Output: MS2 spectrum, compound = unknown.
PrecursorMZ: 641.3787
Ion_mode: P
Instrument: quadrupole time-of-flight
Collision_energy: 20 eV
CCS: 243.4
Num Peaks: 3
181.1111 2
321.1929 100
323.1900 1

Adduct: [2M+H]+
Formula: C16H24N4O3
Smiles: CC(C)C1CCOC1C(=O)N1CCN(c2ccc(=O)[nH]n2)CC1
